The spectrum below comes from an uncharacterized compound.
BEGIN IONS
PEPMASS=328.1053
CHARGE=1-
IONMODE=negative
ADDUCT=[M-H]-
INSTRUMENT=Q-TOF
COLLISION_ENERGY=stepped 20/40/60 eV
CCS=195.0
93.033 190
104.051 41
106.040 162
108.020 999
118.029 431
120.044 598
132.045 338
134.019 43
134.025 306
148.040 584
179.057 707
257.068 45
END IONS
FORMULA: C15H15N5O4
SMILES: NC(=O)CCn1ccc(NC(=O)Cn2c(=O)oc3ccccc32)n1
